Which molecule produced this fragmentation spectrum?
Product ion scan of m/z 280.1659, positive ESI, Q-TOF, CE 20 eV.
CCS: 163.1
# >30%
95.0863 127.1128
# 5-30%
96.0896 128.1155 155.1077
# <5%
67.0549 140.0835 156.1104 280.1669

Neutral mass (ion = [M+H]+): 280.1659 - 1.0073 = 279.1586 Da.
Candidates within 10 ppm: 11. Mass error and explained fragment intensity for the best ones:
C14H21N3O3 +1.2 ppm, 92%
C11H22FN3O4 -2.9 ppm, 92%
C12H26NO4P -4.7 ppm, 92%
C8H22N7O2P +4.9 ppm, 81%
Coverage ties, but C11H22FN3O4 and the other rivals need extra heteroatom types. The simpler C14H21N3O3 is right (+1.2 ppm; RDBE 6).
Fragment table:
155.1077 C9H15O2+, loss of C5H7N3O
127.1128 C8H15O+, loss of C6H7N3O2
95.0863 C7H11+, loss of C7H11N3O3
Annotated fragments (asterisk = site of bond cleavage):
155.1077 *C(=O)C1(CCOC)CCCC1
127.1128 *C1(CCOC)CCCC1
95.0863 *CCC1(*)CCCC1
The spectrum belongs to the C14H21N3O3 compound COCCC1(C(=O)Nc2nccn(C)c2=O)CCCC1.
